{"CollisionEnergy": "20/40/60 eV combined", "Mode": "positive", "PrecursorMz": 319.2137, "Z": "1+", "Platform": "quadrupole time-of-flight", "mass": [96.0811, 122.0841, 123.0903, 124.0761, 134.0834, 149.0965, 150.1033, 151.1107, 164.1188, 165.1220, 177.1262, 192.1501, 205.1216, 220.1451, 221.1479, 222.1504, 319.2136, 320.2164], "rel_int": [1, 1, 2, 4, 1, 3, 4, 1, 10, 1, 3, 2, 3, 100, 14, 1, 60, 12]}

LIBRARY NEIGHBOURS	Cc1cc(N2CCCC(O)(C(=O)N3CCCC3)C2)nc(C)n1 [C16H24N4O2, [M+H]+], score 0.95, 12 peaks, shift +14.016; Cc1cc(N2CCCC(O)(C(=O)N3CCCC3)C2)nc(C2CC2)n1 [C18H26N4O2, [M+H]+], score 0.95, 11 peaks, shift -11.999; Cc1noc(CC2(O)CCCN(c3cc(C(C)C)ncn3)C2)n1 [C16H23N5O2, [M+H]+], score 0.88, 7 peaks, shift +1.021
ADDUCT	[M+H]+
NEUTRAL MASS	318.2056
FORMULA	C17H26N4O2
PRECURSOR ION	C17H27N4O2+
FRAGMENTS	220.1451 C12H18N3O+; 164.1188 C9H14N3+; 150.1033 C8H12N3+; 124.0761 C7H10NO+
GROUPS	amide, alcohol, piperidine, pyrrolidine, pyrimidine
SMILES	CCc1cc(N2CCCC(O)(C(=O)N3CCCC3)C2)nc(C)n1
